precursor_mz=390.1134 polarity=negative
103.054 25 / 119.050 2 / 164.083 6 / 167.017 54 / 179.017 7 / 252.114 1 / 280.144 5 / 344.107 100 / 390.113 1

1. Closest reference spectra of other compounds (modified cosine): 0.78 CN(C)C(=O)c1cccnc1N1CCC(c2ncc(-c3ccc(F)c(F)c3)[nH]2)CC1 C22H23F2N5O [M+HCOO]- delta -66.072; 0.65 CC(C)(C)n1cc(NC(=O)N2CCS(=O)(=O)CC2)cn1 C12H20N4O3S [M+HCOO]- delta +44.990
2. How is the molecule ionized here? [M+HCOO]-
3. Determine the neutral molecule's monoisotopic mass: 345.1147
4. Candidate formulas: C17H19N3O3S (+1.4 ppm), C13H19N3O8 (-5.8 ppm), C11H19ClF3N5O2 (-7.9 ppm); 73 CHNOPSFCl formulas within 10 ppm
5. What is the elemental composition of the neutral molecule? C17H19N3O3S
6. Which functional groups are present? amide; sulfone; benzene ring; pyrazole
7. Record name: 1-cyclobutyl-N-[(1,1-dioxo-2,3-dihydro-1lambda6-benzothiophen-3-yl)methyl]-1H-pyrazole-4-carboxamide
8. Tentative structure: O=C(NCC1CS(=O)(=O)c2ccccc21)c1cnn(C2CCC2)c1
9. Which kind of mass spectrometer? Bruker timsTOF Pro 2
10. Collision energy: stepped 20/40/60 eV
11. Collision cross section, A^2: 204.9
